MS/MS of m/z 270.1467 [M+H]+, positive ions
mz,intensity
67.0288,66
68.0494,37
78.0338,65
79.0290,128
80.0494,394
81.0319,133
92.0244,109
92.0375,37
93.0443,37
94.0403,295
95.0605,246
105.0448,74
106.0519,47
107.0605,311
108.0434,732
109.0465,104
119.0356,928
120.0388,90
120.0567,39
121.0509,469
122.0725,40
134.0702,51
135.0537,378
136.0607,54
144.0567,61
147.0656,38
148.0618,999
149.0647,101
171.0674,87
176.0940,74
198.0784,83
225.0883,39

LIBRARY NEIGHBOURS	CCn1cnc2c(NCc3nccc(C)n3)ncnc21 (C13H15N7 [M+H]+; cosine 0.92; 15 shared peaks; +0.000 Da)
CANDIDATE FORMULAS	C13H15N7 (+2.0 ppm), C12H19F4NO (-3.2 ppm), C12H25ClFNS (+5.2 ppm); 17 CHNOPSFCl formulas within 10 ppm
FORMULA	C13H15N7
SMILES	CCn1cnc2c(NCc3ncc(C)cn3)ncnc21
INSTRUMENT	Bruker timsTOF Pro 2
COLLISION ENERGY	60 eV
CCS	160.3
